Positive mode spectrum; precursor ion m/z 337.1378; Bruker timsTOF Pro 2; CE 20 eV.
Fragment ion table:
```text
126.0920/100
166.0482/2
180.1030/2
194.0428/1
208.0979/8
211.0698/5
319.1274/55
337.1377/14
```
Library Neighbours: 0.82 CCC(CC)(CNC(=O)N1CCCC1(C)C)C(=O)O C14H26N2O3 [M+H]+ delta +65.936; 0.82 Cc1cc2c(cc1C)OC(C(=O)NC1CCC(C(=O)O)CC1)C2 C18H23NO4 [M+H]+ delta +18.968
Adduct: [M+H]+
Formula: C14H19F3N2O4
Fragments: 319.1274 C14H18F3N2O3+; 211.0698 C7H10F3N2O2+; 126.0920 C7H12NO+
Neutral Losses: H2O (water) to 319.1274
Groups: carboxylic acid; amide; lactam; trifluoromethyl
Smiles: O=C(O)C1CCC(NC(=O)C2CC(=O)N(CC(F)(F)F)C2)CC1
Name: 4-[5-oxo-1-(2,2,2-trifluoroethyl)pyrrolidine-3-amido]cyclohexane-1-carboxylic acid
